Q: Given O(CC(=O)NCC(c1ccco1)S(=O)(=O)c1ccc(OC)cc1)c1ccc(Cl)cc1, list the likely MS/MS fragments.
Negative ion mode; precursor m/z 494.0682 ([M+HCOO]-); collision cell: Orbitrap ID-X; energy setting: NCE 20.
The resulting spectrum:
44.9977 <0.10>  126.0110 <0.04>  171.0114 <0.45>[C7H7O3S-]  184.0161 <1.00>  251.0373 <0.35>[C12H11O4S-]
